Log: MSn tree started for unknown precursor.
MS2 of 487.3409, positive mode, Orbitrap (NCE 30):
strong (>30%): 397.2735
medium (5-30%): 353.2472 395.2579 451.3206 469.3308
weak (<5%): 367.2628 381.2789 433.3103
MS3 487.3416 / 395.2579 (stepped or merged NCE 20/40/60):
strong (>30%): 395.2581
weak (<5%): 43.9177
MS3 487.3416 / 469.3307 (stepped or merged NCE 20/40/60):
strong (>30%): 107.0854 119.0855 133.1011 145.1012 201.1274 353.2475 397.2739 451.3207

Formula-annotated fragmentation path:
C30H47O5+, minus C4H12O2 gives C26H35O3+
C30H47O5+, minus H2O gives C30H45O4+
Q: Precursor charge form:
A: [M+H]+
Q: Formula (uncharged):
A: C30H46O5
Q: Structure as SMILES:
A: CC(CC(O)C(O)C(C)(C)O)C1=C2C=CC3C4(C)CCC(=O)C(C)(C)C4CCC3(C)C2(C)CC1=O
Q: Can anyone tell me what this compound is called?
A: 11-Anhydro-16-oxoalisol A
